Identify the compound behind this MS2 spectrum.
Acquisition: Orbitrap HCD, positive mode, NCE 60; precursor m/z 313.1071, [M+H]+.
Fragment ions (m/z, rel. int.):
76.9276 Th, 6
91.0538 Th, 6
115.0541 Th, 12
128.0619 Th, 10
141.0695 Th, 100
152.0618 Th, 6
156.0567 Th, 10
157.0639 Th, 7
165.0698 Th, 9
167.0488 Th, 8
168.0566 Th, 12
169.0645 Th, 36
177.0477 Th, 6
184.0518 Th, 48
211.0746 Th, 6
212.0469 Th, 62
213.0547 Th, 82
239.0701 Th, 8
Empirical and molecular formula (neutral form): C18H16O5. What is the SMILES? CCOC(=O)C(C)Oc1ccc2c(c1)oc(=O)c1ccccc12.
